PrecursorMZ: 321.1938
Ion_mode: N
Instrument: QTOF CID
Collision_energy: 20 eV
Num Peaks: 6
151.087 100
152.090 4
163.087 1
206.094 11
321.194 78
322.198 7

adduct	[M-H]-
formula	C16H26N4O3
smiles	CC1C(O)CCCN1C(=O)NCC1CCCOC1c1cn[nH]c1
